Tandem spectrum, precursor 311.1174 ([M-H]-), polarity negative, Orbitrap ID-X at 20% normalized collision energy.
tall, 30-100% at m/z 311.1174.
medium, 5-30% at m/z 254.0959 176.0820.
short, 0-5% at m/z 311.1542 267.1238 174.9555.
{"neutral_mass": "312.1256", "formula": "C13H20N4O3S", "smiles": "CCC(C)NS(=O)(=O)c1c(C)[nH]c(C)c1-c1nnc(C)o1", "name": "N-(BUTAN-2-YL)-2,5-DIMETHYL-4-(5-METHYL-1,3,4-OXADIAZOL-2-YL)-1H-PYRROLE-3-SULFONAMIDE"}
